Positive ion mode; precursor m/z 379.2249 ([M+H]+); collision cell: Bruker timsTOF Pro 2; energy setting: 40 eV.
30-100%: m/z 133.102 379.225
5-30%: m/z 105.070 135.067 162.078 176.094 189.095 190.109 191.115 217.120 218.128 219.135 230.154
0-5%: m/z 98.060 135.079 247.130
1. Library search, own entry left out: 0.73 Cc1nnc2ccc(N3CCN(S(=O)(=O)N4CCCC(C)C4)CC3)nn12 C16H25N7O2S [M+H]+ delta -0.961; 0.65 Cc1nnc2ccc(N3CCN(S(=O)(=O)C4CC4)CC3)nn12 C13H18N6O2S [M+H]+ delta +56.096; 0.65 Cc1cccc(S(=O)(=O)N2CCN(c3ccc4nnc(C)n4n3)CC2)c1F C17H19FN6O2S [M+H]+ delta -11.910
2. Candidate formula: C21H26N6O
3. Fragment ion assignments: 190.109 C9H12N5+, 176.094 C8H10N5+, 133.102 C10H13+
4. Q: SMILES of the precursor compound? c1cc(N2CCN(C(=O)C(C)(C)c3ccc(C)cc3)CC2)nn2c(C)nnc12
